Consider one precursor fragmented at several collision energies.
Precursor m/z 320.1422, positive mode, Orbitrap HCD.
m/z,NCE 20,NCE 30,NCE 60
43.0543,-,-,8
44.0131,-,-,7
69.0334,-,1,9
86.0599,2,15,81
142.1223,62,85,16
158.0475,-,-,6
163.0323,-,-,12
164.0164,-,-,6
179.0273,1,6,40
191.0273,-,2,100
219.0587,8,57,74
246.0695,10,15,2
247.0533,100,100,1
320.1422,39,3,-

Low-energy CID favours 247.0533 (C12H11N2O2S+), whereas high-energy CID favours 191.0273 (C9H7N2OS+).
Question: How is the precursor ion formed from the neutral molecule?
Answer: [M+H]+
Question: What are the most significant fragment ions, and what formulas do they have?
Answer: 247.0533 C12H11N2O2S+, 246.0695 C12H12N3OS+, 219.0587 C11H11N2OS+, 191.0273 C9H7N2OS+, 179.0273 C8H7N2OS+, 163.0323 C8H7N2S+, 142.1223 C8H16NO+, 86.0599 C4H8NO+
Question: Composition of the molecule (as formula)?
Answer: C16H21N3O2S
Question: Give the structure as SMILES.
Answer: CCC(C)NC(=O)CCCn1nc(-c2cccs2)ccc1=O
